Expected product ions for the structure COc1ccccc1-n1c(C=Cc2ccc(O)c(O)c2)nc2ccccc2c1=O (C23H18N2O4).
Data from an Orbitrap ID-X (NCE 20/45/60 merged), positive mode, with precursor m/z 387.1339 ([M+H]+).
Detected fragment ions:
120.0442, 17 | 123.0438, 51 | 137.0470, 21 | 208.0759, 36 | 221.0712, 15 | 226.0627, 14 | 236.0595, 26 | 249.0662, 17 | 252.0657, 40 | 253.0735, 16 | 268.0972, 19 | 387.1344, 100
